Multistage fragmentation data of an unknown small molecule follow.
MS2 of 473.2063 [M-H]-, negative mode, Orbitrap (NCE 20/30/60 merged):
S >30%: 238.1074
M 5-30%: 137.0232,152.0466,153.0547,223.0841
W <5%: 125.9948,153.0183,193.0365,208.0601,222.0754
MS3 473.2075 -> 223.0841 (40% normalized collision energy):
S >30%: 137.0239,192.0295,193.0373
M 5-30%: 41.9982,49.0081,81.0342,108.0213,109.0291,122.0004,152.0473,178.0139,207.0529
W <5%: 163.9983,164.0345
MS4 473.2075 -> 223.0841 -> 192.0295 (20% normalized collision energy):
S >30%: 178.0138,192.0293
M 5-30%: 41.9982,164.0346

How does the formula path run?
C28H29N2O5- -(C17H16NO)-> C11H13NO4- -(C2H7)-> C9H6NO4-
{"formula": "C28H30N2O5", "smiles": "CCN(C(=O)c1cc(OC)c(OC)c(OC)c1)C(c1ccc(OC)cc1)c1c[nH]c2ccccc12"}
